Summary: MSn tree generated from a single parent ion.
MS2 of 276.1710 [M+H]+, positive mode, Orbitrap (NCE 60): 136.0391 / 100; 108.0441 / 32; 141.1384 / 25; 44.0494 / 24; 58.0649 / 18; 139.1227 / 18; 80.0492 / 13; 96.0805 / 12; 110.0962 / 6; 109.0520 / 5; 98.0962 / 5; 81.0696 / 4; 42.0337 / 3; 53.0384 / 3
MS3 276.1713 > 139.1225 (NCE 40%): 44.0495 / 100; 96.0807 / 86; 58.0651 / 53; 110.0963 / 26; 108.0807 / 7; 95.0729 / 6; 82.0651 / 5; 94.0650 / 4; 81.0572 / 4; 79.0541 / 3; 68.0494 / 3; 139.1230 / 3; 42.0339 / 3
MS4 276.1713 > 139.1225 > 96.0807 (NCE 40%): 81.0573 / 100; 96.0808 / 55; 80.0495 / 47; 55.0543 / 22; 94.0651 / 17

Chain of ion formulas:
C15H22N3O2+ -(C7H7NO2)-> C8H15N2+ -(C2H5N)-> C6H10N+
Q: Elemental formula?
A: C15H21N3O2
Q: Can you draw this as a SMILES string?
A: CN1CC2CN(C(=O)Cc3cncc(O)c3)CC2(C)C1
